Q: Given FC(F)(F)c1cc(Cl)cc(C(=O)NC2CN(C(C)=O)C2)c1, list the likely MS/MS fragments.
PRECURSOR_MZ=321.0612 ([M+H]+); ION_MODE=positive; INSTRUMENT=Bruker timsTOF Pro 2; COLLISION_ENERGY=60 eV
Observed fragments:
143.0094 (2, C7H2F3+), 144.0191 (6), 178.9878 (100, C7H3ClF3+), 193.0036 (2), 205.9988 (29, C8H4ClF3N+), 206.9868 (23)
CCS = 176.9
